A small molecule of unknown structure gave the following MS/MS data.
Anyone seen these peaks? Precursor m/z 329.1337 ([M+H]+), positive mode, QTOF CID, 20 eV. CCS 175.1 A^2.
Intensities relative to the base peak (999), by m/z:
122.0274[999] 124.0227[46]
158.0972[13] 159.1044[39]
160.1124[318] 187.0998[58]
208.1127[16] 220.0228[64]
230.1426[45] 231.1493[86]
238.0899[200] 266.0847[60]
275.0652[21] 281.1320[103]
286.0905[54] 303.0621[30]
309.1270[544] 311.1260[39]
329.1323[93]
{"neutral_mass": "328.1257", "precursor_ion": "C15H22FN2O3S+", "fragments": "309.1270 C15H21N2O3S+, 160.1124 C11H14N+, 122.0274 C3H8NO2S+", "neutral_losses": "FH (hydrogen fluoride) to 309.1270", "formula": "C15H21FN2O3S", "rdbe": "6", "groups": "amide; sulfonamide; benzene ring; pyrrolidine", "name": "N-{2-[3-fluoro-3-(2-methylphenyl)pyrrolidin-1-yl]-2-oxoethyl}-N-methylmethanesulfonamide", "smiles": "Cc1ccccc1C1(F)CCN(C(=O)CN(C)S(C)(=O)=O)C1"}
